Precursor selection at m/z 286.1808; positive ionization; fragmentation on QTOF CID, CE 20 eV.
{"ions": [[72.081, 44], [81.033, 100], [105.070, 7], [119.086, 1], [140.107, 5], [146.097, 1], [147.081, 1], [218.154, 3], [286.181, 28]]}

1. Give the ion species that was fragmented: [M+H]+
2. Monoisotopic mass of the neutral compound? 285.1729
3. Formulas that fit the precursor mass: C18H23NO2 (+2.3 ppm), C13H24ClN5 (+5.3 ppm), C11H20FN7O (+7.7 ppm); 13 CHNOPSFCl formulas within 10 ppm
4. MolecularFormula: C18H23NO2
5. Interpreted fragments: 140.107 C8H14NO+, 105.070 C8H9+, 81.033 C5H5O+, 72.081 C4H10N+
6. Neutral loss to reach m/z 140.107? C10H10O
7. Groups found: amide, benzene ring, furan
8. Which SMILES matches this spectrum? CC(CC(=O)N(Cc1ccco1)C(C)C)c1ccccc1
